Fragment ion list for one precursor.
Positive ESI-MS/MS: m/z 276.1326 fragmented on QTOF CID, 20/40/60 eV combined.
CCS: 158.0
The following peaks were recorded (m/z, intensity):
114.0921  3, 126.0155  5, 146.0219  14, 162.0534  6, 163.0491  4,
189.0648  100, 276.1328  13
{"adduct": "[M+H]+", "neutral_losses": "C4H9NO (morpholine) to 189.0648", "formula": "C12H16F3N3O", "smiles": "FC(F)(F)c1ccc(NCCN2CCOCC2)nc1", "name": "N-[2-(morpholin-4-yl)ethyl]-5-(trifluoromethyl)pyridin-2-amine"}
